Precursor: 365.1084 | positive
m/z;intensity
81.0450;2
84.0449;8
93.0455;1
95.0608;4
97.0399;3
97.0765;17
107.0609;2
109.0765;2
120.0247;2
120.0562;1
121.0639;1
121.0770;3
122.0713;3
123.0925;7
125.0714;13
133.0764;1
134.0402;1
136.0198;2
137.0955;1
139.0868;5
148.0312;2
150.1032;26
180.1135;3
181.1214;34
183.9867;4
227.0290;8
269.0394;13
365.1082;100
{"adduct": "[M+H]+", "candidate_formulas": "C16H17FN4O3S (+1.6 ppm), C9H17F4N6O3P (-6.8 ppm), C11H24O11S (-7.7 ppm); 129 CHNOPSFCl formulas within 10 ppm", "formula": "C16H17FN4O3S", "smiles": "CCn1cc(C2CN(S(=O)(=O)c3ccc(F)cc3C#N)CCO2)cn1", "instrument": "Bruker timsTOF Pro 2", "collision_energy": "stepped 20/40/60 eV", "ccs": "179.5"}
